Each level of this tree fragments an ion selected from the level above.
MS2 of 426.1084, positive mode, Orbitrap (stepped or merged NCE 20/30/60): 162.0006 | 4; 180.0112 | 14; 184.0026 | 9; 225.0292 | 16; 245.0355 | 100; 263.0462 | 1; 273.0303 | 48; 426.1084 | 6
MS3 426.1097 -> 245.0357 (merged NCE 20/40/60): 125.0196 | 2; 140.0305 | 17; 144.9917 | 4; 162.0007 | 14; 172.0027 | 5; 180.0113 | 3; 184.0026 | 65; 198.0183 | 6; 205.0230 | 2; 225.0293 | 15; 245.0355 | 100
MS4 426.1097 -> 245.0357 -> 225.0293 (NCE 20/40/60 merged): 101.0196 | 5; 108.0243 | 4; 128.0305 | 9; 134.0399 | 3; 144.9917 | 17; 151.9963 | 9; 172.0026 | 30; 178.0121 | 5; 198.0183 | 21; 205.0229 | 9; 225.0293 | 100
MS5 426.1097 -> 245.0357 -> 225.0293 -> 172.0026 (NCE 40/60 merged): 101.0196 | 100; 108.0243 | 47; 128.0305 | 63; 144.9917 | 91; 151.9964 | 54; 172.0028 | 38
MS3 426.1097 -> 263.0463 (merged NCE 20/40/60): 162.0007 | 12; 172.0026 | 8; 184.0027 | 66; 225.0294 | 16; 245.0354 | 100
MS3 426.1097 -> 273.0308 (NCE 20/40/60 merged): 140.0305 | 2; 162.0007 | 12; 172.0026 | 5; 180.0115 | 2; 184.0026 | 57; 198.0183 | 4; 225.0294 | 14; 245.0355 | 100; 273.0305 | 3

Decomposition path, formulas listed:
C19H19F3N3O3S+ -(C8H11NO2)-> C11H8F3N2OS+
1. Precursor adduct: [M+H]+
2. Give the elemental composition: C19H18F3N3O3S
3. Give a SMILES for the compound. COc1ccc(OC)c(NC(=O)CN(C)c2nc3c(C(F)(F)F)cccc3s2)c1
